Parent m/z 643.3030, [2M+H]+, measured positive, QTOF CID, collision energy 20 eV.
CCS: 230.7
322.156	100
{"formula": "C19H19N3O2", "fragments": "322.156 C19H20N3O2+"}
